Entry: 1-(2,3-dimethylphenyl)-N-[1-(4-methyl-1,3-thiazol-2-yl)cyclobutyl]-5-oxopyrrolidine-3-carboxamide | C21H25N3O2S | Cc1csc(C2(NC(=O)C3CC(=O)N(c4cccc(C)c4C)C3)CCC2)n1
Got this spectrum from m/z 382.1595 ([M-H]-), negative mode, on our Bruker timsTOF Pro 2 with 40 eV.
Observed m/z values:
over 30%: 179.029 [C8H7N2OS-]
5 to 30%: 98.007 [C4H4NS-] 174.092 [C11H12NO-] 202.088 [C12H12NO2-] 221.039 [C10H9N2O2S-] 354.129 [C19H20N3O2S-]
up to 5%: 97.030 [C5H5O2-] 214.087 [C13H12NO2-]
Ion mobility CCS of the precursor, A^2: 201.8
